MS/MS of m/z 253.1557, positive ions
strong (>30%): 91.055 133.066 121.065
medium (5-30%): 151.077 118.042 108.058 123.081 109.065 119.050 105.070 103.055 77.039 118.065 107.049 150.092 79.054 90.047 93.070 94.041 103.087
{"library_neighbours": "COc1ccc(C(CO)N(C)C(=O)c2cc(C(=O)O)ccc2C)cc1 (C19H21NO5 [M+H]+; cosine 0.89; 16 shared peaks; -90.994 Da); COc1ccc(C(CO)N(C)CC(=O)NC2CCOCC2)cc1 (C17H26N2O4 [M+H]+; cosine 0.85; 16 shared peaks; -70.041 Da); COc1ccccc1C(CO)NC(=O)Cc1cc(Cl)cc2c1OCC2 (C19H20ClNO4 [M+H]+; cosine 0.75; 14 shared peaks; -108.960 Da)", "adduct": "[M+H]+", "candidate_formulas": "C12H25ClO3 (-3.2 ppm), C13H20N2O3 (+4.1 ppm), C11H17FN6 (-5.7 ppm), C13H20F4 (-6.7 ppm); 10 CHNOPSFCl formulas within 10 ppm", "formula": "C13H20N2O3", "precursor_ion": "C13H21N2O3+", "smiles": "COc1cccc(C(CO)NC(=O)NC(C)C)c1", "instrument": "Bruker timsTOF Pro 2", "collision_energy": "40 eV"}
